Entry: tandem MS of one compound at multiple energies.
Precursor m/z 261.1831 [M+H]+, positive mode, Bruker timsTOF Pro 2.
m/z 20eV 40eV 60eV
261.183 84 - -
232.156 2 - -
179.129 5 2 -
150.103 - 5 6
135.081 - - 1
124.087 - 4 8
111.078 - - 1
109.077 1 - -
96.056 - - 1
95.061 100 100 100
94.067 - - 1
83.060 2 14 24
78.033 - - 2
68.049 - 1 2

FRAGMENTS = 95.061 C5H7N2+; 83.060 C4H7N2+
FORMULA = C13H20N6
SMILES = CCc1nc2n(n1)CC(NCc1cncn1C)CC2
